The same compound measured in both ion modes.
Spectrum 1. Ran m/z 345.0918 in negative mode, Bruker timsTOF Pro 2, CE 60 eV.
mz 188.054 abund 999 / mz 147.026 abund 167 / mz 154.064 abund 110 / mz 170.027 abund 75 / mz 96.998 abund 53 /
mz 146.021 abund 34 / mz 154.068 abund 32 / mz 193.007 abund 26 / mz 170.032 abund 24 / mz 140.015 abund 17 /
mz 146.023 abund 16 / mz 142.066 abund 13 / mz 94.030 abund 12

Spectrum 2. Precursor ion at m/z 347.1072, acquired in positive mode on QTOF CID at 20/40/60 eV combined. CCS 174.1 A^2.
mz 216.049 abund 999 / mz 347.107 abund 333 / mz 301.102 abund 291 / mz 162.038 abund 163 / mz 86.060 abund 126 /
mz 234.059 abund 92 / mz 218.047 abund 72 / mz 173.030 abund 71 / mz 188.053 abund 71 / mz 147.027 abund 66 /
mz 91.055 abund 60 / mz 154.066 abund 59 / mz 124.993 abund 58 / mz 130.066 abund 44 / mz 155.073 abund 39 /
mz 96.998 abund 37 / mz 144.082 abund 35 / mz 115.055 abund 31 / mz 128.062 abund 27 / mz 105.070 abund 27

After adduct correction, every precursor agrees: 346.0991 from 345.0918 as [M-H]-; 346.0999 from 347.1072 as [M+H]+.
FORMULA	C17H18N2O4S
FRAGMENTS	from the [M-H]- precursor, 188.054 C11H10NS-
SMILES	O=C(O)C1COCCN1C(=O)c1csc(CCc2ccccc2)n1
NAME	4-[2-(2-phenylethyl)-1,3-thiazole-4-carbonyl]morpholine-3-carboxylic acid
